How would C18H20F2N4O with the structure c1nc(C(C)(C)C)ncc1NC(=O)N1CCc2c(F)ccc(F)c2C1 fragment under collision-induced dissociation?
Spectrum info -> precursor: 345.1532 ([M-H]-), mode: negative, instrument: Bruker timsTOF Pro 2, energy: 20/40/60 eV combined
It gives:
- big peaks (30-100%): 150.104 345.154
- mid-size peaks (5-30%): 135.081
- small peaks (0-5%): 134.073 148.056
Ion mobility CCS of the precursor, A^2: 189.7
